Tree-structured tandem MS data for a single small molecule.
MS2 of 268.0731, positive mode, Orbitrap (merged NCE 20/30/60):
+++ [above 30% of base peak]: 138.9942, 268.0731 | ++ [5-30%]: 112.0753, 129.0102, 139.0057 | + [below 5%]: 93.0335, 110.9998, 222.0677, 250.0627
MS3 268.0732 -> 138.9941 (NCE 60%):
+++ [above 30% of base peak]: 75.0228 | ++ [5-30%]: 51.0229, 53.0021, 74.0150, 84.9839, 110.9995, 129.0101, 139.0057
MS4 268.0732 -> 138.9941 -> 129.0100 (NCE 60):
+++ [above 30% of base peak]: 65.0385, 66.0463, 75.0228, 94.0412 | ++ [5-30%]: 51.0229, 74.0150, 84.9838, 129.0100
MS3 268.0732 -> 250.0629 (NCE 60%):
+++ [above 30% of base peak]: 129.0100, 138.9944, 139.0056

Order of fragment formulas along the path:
C13H15ClNO3+ -(C6H11NO2)-> C7H4ClO+
C13H15ClNO3+ -(H2O)-> C13H13ClNO2+
Anyone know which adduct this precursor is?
[M+H]+
Which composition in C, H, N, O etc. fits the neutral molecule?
C13H14ClNO3
Write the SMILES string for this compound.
O=C(O)C1CCN(C(=O)c2ccc(Cl)cc2)CC1
